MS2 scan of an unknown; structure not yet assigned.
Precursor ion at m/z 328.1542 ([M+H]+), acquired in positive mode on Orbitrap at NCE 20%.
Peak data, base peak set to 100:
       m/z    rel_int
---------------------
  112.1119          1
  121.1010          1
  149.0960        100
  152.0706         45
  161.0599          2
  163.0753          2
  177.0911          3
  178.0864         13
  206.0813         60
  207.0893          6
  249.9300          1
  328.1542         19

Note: [M+H]+ assumed; M = 328.1542 - 1.0073 = 327.1469 Da.
Candidates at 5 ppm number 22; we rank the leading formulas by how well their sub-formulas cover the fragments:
C19H21NO4 -0.4 ppm, 99%
C14H22ClN5O2 +2.2 ppm, 99%
C13H22N5O3P +2.7 ppm, 99%
Tie-break: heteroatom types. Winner C19H21NO4 (-0.4 ppm, RDBE 10); runner-up C14H22ClN5O2 needs more element kinds.
Reading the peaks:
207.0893 C11H13NO3+, loss of C8H9O
206.0813 C11H12NO3+, loss of C8H10O
178.0864 C10H12NO2+, loss of C9H10O2
152.0706 C8H10NO2+, loss of C11H12O2
149.0960 C10H13O+, loss of C9H9NO3
Candidate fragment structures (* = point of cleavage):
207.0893 *C(C)C(=O)Nc1ccc2c(c1)OCCO2
206.0813 *C(C)C(=O)Nc1ccc2c(c1)OCCO2
152.0706 *Nc1ccc2c(c1)OCCO2
149.0960 *C(C)Oc1cc(C)cc(C)c1
The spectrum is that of N-(2,3-dihydro-1,4-benzodioxin-6-yl)-2-(3,5-dimethylphenoxy)propanamide, C19H21NO4, SMILES Cc1cc(C)cc(OC(C)C(=O)Nc2ccc3c(c2)OCCO3)c1.
